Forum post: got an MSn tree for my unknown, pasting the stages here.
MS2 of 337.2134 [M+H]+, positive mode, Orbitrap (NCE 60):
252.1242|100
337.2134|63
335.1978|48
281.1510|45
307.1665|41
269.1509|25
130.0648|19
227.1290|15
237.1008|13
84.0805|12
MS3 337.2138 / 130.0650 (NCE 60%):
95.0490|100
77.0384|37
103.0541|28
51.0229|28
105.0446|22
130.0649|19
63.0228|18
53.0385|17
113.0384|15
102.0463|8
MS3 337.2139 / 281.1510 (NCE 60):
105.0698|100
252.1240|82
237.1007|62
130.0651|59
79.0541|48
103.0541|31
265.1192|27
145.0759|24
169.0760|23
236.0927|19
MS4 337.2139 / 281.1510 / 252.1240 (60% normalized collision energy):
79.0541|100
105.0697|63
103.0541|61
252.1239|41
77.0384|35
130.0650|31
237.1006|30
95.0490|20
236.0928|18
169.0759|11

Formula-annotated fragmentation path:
C19H25N6+, minus C4H8 gives C15H17N6+, minus CH3N gives C14H14N5+
formula	C19H24N6
smiles	Cc1ccc(Nc2nc(N3CCCCC3)nc3c2cnn3C)c(C)c1
